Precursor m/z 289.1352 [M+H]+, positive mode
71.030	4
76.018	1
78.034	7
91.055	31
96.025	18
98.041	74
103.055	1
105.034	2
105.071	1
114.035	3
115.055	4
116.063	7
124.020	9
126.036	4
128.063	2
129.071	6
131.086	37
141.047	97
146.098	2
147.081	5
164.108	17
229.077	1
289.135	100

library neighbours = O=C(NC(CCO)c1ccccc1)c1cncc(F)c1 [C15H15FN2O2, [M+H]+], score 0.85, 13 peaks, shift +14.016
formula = C16H17FN2O2
smiles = O=C(NC(CCCO)c1ccccc1)c1cncc(F)c1
instrument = Bruker timsTOF Pro 2
collision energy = 20/40/60 eV combined
ccs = 173.0
